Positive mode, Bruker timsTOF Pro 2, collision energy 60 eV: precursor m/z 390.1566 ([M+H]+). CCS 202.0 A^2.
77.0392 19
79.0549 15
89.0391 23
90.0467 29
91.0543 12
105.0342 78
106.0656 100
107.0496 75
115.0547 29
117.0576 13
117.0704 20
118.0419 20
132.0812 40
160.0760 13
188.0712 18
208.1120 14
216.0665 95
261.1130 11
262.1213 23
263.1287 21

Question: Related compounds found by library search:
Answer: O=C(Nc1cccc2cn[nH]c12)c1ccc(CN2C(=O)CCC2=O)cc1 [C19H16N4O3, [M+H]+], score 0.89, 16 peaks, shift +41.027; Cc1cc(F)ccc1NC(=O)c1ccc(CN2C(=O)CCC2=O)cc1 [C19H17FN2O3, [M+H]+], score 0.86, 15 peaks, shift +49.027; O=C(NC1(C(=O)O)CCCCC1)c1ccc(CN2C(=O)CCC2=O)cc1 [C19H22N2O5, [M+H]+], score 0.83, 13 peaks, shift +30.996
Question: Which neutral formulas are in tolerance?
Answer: C21H19N5O3 (+1.4 ppm), C15H21F2N5O5 (-4.5 ppm), C13H28FN3O5S2 (+10.0 ppm); 103 CHNOPSFCl formulas within 10 ppm
Question: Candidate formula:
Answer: C21H19N5O3
Question: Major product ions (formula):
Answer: 216.0665 C12H10NO3+; 132.0812 C9H10N+; 107.0496 C7H7O+; 106.0656 C7H8N+; 105.0342 C7H5O+
Question: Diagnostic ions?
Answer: 105.0342 = benzoyl; 77.0392 = phenyl
Question: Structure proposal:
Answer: n1c(-c2cccc(NC(=O)c3ccc(CN4C(=O)CCC4=O)cc3)c2)n[nH]c1C
